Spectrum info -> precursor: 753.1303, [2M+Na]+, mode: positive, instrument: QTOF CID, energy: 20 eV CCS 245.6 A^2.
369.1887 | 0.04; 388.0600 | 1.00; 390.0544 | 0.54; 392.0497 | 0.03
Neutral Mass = 365.0698
Formula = C17H17Cl2N3O2
